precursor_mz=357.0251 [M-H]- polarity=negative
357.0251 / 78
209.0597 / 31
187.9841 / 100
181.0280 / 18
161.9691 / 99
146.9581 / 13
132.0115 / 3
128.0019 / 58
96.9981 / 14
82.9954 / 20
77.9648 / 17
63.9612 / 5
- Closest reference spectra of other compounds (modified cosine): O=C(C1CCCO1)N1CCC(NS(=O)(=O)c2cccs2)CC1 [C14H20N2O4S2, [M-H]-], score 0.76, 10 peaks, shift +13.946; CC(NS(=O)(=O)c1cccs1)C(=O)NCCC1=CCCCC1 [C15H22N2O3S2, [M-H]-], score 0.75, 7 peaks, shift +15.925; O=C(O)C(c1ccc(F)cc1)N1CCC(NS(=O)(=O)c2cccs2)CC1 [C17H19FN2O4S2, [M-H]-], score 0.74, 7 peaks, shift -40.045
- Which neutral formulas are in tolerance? C13H15ClN4O2S2 (-0.3 ppm), C10H19Cl2F3N2S2 (+1.4 ppm), C9H15Cl2F3N2O5 (+3.8 ppm); 166 CHNOPSFCl formulas within 10 ppm
- Formula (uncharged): C13H15ClN4O2S2
- Can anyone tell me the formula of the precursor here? C13H14ClN4O2S2-
- Structure, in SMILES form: O=S(=O)(NC1CCN(c2ncc(Cl)cn2)CC1)c1cccs1
- Instrument: Bruker timsTOF Pro 2
- Which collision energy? 40 eV
- CCS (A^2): 193.1
